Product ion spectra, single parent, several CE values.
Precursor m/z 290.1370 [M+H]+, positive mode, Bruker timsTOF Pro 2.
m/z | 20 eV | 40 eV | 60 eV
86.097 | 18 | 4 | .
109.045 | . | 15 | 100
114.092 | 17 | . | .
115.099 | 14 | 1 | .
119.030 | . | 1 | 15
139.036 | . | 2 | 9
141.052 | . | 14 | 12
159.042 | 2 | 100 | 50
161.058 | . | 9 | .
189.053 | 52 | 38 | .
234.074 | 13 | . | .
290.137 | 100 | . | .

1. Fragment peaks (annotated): 234.074 C10H11F3NO2+; 189.053 C9H8F3O+; 159.042 C8H6F3+; 115.099 C6H13NO+; 114.092 C6H12NO+; 86.097 C5H12N+
2. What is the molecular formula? C14H18F3NO2
3. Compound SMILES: c1(C(F)(F)F)ccc(OCC(=O)NCC(C)C)c(C)c1
4. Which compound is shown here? 2-[2-methyl-4-(trifluoromethyl)phenoxy]-N-(2-methylpropyl)acetamide
